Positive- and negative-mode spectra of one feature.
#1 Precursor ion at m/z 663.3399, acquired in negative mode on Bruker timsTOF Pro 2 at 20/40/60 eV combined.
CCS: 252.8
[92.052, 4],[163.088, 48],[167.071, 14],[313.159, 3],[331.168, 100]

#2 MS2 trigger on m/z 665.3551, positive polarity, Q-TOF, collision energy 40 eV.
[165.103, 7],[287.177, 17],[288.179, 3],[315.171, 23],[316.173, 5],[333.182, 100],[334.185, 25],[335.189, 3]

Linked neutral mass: 332.1736 from 663.3399 as [2M-H]-, 332.1739 from 665.3551 as [2M+H]+
Based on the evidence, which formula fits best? C18H24N2O4. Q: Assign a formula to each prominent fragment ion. from the [2M+H]+ precursor, 333.182 C18H25N2O4+; 315.171 C18H23N2O3+; 287.177 C17H23N2O2+; 165.103 C9H13N2O+. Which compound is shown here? 1-({[4-(ethylcarbamoyl)phenyl]carbamoyl}methyl)cyclohexane-1-carboxylic acid. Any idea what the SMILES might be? CCNC(=O)c1ccc(NC(=O)CC2(C(=O)O)CCCCC2)cc1.
